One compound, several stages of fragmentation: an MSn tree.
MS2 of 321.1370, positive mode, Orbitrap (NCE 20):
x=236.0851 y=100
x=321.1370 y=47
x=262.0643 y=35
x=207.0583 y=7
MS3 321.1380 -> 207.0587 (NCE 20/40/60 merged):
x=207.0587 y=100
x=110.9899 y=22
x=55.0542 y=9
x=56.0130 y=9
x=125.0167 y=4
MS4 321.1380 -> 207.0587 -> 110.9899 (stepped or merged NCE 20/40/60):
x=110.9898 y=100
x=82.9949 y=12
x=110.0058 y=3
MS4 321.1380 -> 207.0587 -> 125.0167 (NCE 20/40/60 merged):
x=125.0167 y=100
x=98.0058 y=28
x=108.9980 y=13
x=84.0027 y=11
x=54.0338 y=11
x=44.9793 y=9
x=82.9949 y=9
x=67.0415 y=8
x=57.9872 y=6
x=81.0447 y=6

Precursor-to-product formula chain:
C15H21N4O2S+ -(C5H10N2O)-> C10H11N2OS+ -(C5H6O)-> C5H5N2S+
ADDUCT: [M+H]+
FORMULA: C15H20N4O2S
SMILES: CC(C)NC(=O)N1CCCC(c2nnc(-c3cccs3)o2)C1
